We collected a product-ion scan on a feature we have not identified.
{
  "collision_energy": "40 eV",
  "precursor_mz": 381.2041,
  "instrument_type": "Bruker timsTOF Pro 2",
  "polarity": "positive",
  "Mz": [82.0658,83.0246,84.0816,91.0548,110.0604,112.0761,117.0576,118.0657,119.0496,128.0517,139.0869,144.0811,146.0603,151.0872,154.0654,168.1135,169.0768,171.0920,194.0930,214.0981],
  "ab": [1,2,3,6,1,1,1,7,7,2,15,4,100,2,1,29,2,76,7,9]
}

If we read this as [M+H]+, the neutral should be 381.2041 - 1.0073 = 380.1968 Da.
Accurate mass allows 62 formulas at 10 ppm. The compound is C20H24N6O2 (+2.0 ppm, 12 rings plus double bonds).
Working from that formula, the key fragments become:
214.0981 C12H12N3O+, loss of C8H13N3O
171.0920 C11H11N2+, loss of C9H14N4O2
168.1135 C8H14N3O+, loss of C12H11N3O
146.0603 C9H8NO+, loss of C11H17N5O
139.0869 C7H11N2O+, loss of C13H14N4O
Spectrum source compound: Cc1noc(C2CCCN(C(=O)NCc3ccccc3Cn3cccn3)C2)n1, C20H24N6O2.
